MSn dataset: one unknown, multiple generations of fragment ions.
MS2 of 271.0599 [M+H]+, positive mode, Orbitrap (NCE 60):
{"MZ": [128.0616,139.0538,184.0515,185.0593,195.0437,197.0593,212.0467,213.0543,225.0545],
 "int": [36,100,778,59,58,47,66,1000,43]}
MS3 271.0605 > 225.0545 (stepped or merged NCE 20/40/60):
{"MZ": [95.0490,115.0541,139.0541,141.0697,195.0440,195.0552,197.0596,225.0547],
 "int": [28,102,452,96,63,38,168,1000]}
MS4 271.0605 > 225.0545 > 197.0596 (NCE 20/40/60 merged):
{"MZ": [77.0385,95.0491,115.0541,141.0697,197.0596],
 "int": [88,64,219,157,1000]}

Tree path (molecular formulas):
C15H11O5+ -(CH2O2)-> C14H9O3+ -(CO)-> C13H9O2+
{"formula": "C15H10O5", "name": "2-((9-oxo-9H-xanthen-3-yl)oxy)acetic acid", "smiles": "O=C(O)COc1ccc2c(=O)c3ccccc3oc2c1"}
